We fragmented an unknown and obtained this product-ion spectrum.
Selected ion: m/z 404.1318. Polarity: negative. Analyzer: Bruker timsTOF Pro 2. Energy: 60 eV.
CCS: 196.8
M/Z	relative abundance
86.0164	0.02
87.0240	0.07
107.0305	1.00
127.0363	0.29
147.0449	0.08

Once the [M-H]- adduct is accounted for, M = 404.1318 + 1.0073 = 405.1391 Da.
Taking C21H21F2NO5 from the 139 candidates at 10 ppm (+0.7 ppm error, RDBE 11).
Given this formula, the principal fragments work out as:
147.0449 C9H7O2-, loss of C12H13F2NO3
127.0363 C7H5F2-, loss of C14H15NO5
107.0305 C7H4F-, loss of C14H16FNO5
87.0240 C7H3-, loss of C14H17F2NO5
Fragmentation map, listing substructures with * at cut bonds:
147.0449 *Cc1cc(OC)c(OC)cc1*
127.0363 *c1cc(F)c(C)cc1F
Match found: C21H21F2NO5 / COc1cc2c(cc1OC)C(CC(=O)O)N(C(=O)c1cc(F)c(C)cc1F)CC2
